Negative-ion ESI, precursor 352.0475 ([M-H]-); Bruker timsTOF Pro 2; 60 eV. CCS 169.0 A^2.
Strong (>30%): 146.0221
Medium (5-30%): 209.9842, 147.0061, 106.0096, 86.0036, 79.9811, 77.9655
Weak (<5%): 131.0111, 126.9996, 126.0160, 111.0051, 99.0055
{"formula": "C13H14F3NO5S", "smiles": "O=C(O)C1(CNS(=O)(=O)c2cc(F)c(F)c(F)c2)CCOCC1", "name": "4-[(3,4,5-trifluorobenzenesulfonamido)methyl]oxane-4-carboxylic acid"}
